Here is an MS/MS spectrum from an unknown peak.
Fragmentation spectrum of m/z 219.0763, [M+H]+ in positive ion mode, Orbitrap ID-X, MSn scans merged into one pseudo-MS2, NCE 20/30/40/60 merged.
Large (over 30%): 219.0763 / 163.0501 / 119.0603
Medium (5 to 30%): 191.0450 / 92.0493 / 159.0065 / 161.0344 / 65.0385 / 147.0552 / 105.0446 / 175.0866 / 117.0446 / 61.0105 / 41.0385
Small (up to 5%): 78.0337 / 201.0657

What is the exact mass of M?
218.0691
Formula, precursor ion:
C11H11N2O3+
Peak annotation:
191.0450 C9H7N2O3+; 163.0501 C8H7N2O2+; 119.0603 C7H7N2+
m/z 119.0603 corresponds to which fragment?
C7H7N2+
Which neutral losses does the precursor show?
C2H4 (ethylene) to 191.0450
What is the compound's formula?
C11H10N2O3
Double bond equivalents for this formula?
8
Groups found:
carboxylic acid, benzene ring, imidazole
Translate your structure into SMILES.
O=C(O)c1ccc2[nH]c(=O)n(C3CC3)c2c1
